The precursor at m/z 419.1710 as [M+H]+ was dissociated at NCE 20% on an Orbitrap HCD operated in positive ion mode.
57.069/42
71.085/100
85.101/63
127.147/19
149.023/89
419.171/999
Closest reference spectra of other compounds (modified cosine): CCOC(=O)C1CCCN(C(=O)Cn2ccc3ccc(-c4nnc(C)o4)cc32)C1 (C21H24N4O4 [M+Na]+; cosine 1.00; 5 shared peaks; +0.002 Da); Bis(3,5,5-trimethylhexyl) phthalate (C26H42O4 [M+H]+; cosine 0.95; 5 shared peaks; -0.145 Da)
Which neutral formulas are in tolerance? C23H22N4O4 (-0.9 ppm), C16H22N10O2S (-2.6 ppm), C16H28F2O10 (-3.2 ppm), C14H21F3N10S (+3.3 ppm), C13H23ClF4N8O (+4.2 ppm); 80 CHNOPSFCl formulas within 5 ppm
Suggest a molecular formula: C23H22N4O4
What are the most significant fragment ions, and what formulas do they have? 149.023 C8H5O3+
Structural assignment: COc1cc(C(=O)Nc2ccc(-c3cn4ccc(C)nc4n3)cc2)cc(OC)c1OC
